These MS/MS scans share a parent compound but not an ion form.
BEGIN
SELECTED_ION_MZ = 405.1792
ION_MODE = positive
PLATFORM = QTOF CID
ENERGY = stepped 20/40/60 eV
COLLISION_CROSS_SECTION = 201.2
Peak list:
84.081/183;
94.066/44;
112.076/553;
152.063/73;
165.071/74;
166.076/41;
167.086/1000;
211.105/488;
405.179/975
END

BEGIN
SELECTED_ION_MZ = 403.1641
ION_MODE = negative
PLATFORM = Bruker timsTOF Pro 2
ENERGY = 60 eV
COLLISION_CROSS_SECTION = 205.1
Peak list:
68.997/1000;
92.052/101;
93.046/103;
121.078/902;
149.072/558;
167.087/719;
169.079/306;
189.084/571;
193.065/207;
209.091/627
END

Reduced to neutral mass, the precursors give 404.1719 from 405.1792 as [M+H]+; 404.1714 from 403.1641 as [M-H]-.
1. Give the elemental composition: C22H23F3N2O2
2. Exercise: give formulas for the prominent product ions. from the [M+H]+ precursor, 211.105 C8H14F3N2O+, 166.076 C13H10+, 112.076 C6H10NO+, 84.081 C5H10N+
3. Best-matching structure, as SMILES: O=C(NCC(F)(F)F)C1CCN(C(=O)Cc2ccc(-c3ccccc3)cc2)CC1
